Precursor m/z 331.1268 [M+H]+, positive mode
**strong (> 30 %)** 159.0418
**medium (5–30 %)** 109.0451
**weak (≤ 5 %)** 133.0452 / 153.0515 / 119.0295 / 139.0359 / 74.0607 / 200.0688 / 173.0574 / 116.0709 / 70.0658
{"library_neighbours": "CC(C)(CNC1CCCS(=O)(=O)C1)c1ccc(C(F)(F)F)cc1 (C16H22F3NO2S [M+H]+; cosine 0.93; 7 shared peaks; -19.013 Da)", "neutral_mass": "330.1191", "candidate_formulas": "C15H17F3N2O3 (+1.2 ppm), C18H16F2N2O2 (+4.7 ppm), C8H23ClN8S2 (+5.9 ppm), C14H23N2O3PS (+8.6 ppm); 65 CHNOPSFCl formulas within 10 ppm", "formula": "C15H17F3N2O3", "smiles": "O=C(O)CCN1CCN(Cc2ccc(C(F)(F)F)cc2)C(=O)C1", "instrument": "Bruker timsTOF Pro 2", "collision_energy": "60 eV", "ccs": "179.7"}
